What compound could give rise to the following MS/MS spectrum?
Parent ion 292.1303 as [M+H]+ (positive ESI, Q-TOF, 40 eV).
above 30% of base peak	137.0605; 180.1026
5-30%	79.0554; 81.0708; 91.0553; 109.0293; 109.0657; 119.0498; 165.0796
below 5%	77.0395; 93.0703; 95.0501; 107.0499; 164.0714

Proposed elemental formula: C14H17N3O4. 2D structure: c1(C(C)C)ccoc1C(=O)NCCn1cnc(C(=O)O)c1.
